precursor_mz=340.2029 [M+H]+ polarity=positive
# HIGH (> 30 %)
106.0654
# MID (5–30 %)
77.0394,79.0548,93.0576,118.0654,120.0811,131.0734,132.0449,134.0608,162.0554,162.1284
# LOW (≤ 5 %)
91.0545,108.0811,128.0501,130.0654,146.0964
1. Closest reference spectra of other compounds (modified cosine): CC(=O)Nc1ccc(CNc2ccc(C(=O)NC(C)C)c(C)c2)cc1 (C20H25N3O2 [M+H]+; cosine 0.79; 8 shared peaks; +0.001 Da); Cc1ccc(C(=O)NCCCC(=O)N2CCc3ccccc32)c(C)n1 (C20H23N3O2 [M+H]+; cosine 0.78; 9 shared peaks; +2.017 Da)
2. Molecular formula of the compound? C20H25N3O2
3. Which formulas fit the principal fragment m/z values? 162.1284 C11H16N+, 162.0554 C9H8NO2+, 134.0608 C8H8NO+, 120.0811 C8H10N+, 118.0654 C8H8N+, 106.0654 C7H8N+, 79.0548 C6H7+, 77.0394 C6H5+
4. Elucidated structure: CCc1c(C(=O)N2CC(C(C)C)c3ccccc32)[nH]c(C)c1C(N)=O
5. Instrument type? Bruker timsTOF Pro 2
6. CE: 60 eV
7. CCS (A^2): 184.4
